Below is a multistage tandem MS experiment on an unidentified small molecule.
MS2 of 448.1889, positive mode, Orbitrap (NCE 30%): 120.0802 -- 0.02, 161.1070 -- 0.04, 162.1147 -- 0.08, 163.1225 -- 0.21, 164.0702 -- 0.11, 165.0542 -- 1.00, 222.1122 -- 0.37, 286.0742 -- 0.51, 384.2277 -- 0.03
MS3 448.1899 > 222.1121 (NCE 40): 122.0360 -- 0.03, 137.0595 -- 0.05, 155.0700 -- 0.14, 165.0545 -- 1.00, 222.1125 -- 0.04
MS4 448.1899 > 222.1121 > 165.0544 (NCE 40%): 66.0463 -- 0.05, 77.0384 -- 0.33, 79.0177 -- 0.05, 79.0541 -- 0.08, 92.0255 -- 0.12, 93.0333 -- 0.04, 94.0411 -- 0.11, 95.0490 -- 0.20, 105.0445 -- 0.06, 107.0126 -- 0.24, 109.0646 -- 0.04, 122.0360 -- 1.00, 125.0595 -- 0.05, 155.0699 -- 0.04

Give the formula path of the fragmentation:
C22H30N3O5S+ -(C10H14N2O2S)-> C12H16NO3+ -(C3H7N)-> C9H9O3+
Adduct	[M+H]+
Formula	C22H29N3O5S
Smiles	COc1cc(OC)cc(C(=O)NCCCS(=O)(=O)N2CCN(c3ccccc3)CC2)c1
